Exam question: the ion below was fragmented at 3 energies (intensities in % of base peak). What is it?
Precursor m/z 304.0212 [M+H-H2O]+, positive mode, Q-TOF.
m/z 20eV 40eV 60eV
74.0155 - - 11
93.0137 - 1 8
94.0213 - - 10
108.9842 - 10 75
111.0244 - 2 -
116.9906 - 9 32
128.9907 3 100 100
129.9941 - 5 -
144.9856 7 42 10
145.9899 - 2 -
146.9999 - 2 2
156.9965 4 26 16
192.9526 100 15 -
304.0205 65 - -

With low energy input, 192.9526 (C6H3ClFO2S+) is the prominent product ion; with high energy input, 128.9907 (C6H3ClF+) is.
{"formula": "C12H13ClFNO4S", "smiles": "O=C(O)C1CCC(NS(=O)(=O)c2ccc(F)cc2Cl)C1"}
